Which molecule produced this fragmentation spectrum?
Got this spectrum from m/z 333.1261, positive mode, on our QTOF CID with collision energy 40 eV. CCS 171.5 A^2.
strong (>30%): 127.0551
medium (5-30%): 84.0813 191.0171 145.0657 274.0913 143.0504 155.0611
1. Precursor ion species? [M+H]+
2. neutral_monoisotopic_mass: 332.1195
3. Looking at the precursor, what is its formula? C17H21N2O3S+
4. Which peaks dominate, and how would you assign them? 191.0171 C10H7O2S+; 127.0551 C10H7+; 84.0813 C5H10N+
5. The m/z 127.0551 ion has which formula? C10H7+
6. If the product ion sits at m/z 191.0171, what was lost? C7H14N2O
7. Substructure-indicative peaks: 84.0813 = tetrahydropyridinium (piperidine type)
8. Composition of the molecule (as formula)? C17H20N2O3S
9. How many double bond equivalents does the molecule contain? 9
10. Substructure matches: amide, sulfonamide, benzene ring, piperidine
11. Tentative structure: C1CCN(S(=O)(=O)c2cccc3ccccc23)C(C(=O)NC)C1
